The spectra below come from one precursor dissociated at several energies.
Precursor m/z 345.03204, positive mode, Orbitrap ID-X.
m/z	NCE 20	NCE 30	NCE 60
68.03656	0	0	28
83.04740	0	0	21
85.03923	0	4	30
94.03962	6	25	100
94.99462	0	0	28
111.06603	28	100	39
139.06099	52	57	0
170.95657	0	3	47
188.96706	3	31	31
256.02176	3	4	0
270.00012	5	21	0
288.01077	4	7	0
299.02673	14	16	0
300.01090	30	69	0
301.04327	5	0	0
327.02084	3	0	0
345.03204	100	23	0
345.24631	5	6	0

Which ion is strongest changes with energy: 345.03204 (C11H13N4O5S2+) at the low end, 94.03962 (C4H4N3+) at the high end.
ADDUCT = [M+H]+
FORMULA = C11H12N4O5S2
SMILES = Cc1cc(S(=O)(=O)Nc2cnn(CC(N)=O)c2)sc1C(=O)O
